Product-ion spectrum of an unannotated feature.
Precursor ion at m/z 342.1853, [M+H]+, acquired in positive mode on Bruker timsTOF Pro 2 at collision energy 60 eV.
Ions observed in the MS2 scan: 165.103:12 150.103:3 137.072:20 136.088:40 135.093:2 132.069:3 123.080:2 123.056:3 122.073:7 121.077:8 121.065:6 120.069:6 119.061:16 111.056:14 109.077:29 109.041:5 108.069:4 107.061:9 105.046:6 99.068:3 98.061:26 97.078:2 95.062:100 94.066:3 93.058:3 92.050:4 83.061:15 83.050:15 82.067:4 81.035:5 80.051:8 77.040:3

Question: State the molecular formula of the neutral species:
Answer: C16H27N3O3S
Question: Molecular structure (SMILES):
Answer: Cn1cc(C2OCCCC2NS(=O)(=O)CC2CCCCC2)cn1
